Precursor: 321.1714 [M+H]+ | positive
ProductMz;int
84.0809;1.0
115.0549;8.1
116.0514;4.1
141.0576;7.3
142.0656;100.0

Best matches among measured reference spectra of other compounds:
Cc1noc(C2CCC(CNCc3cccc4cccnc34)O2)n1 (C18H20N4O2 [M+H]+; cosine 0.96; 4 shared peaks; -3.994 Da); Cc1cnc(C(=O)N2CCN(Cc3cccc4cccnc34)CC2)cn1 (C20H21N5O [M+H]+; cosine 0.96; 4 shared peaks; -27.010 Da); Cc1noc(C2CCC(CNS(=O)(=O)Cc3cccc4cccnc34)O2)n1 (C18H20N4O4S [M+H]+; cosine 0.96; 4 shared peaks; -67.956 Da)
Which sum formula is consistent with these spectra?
C19H20N4O
Main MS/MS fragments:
142.0656 C10H8N+, 141.0576 C10H7N+, 116.0514 C8H6N+
Best-matching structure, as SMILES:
O=C(Cc1cccc2cccnc12)N1CCCC1Cn1cccn1
Which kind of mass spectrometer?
Bruker timsTOF Pro 2
Which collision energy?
60 eV
Collision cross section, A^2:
168.2
